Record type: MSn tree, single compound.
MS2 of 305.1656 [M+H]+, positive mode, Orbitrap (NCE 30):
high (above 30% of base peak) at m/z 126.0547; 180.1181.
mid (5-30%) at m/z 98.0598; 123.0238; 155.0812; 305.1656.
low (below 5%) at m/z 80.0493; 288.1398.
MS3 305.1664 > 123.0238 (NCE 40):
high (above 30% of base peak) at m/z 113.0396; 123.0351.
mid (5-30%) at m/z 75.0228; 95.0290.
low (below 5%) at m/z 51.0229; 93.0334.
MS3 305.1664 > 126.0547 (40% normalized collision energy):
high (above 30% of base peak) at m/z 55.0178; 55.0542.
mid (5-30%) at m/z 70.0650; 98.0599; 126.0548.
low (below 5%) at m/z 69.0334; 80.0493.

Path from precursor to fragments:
C17H22FN2O2+ -(C11H14FN)-> C6H8NO2+
Q: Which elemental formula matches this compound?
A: C17H21FN2O2
Q: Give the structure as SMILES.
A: O=C1CC(C(=O)N2CCC(Cc3ccc(F)cc3)C2)CCN1
